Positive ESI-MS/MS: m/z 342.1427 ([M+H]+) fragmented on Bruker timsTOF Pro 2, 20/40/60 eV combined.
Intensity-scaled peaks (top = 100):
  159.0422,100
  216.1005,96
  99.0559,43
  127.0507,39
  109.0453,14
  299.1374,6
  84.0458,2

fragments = 299.1374 C15H18F3N2O+; 216.1005 C11H13F3N+; 159.0422 C8H6F3+; 127.0507 C5H7N2O2+; 109.0453 C7H6F+; 99.0559 C4H7N2O+
formula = C16H18F3N3O2
rdbe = 8
groups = amide, urea, benzene ring, trifluoromethyl
smiles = NC(=O)NC1(C(=O)N(Cc2ccc(C(F)(F)F)cc2)C2CC2)CC1
